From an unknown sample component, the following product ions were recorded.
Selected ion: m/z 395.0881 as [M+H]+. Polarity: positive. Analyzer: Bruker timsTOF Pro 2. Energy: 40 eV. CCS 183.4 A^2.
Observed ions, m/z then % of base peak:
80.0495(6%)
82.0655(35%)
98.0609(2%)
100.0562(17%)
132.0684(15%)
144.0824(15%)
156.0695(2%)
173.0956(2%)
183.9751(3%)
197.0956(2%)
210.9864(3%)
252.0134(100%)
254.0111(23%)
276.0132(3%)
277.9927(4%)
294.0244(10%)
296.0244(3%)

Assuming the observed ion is [M+H]+, M is 395.0881 - 1.0073 = 394.0808 Da.
The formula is C17H20BrFN4O (+0.9 ppm, RDBE 9).
Fragment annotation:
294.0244 C12H13BrN3O+, loss of C5H8FN
277.9927 C11H9BrN3O+, loss of C6H12FN
252.0134 C10H11BrN3+, loss of C7H10FNO
144.0824 C7H11FNO+, loss of C10H10BrN3
100.0562 C5H7FN+, loss of C12H14BrN3O
82.0655 C5H8N+, loss of C12H13BrFN3O
80.0495 C5H6N+, loss of C12H15BrFN3O
It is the C17H20BrFN4O compound drawn as n1(-c2cccc(Br)c2)nc(C)cc1NC(=O)CC1CCNCC1F.
